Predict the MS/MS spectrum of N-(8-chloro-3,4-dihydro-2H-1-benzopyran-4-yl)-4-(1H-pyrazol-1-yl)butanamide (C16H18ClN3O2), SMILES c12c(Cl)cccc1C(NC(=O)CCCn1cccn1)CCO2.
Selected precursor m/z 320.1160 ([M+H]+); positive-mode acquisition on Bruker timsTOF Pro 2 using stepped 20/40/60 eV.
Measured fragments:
STRONG: m/z 167.026 [C9H8ClO+] 103.054 [C8H7+] 86.060 [C4H8NO+] 139.031 [C8H8Cl+] 137.071 [C7H9N2O+]
MEDIUM: m/z 132.057 154.098 [C7H12N3O+] 77.039 [C6H5+] 131.050 [C9H7O+] 320.116 [C16H19ClN3O2+]
Ion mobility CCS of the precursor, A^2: 178.1
